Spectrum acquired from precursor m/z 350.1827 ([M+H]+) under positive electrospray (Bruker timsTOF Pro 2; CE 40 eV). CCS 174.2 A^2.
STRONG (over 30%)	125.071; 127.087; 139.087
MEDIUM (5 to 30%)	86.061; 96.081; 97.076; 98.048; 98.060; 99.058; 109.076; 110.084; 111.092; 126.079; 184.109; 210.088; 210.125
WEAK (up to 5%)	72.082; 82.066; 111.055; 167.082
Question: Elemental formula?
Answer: C16H23N5O4
Question: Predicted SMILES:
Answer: Cc1nn(C)c(C)c1OCC(=O)NC1COCC1Oc1cnn(C)c1
